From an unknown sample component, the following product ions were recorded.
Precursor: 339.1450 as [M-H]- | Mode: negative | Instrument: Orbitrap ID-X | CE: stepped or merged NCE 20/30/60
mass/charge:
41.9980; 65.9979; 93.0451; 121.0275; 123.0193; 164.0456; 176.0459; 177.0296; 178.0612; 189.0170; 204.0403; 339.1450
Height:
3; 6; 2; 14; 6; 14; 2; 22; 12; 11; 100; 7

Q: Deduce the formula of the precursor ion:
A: C18H19N4O3-
Q: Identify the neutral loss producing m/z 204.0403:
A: C9H13N
Q: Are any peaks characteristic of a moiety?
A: 41.9980 = cyanate
Q: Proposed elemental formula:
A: C18H20N4O3
Q: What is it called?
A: 2-{3,6-DIMETHYL-4-OXO-4H,5H-[1,2]OXAZOLO[5,4-D]PYRIMIDIN-5-YL}-N-(2,4,6-TRIMETHYLPHENYL)ACETAMIDE
Q: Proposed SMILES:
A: O=c1c2c(C)noc2nc(C)n1CC(=O)Nc1c(C)cc(C)cc1C
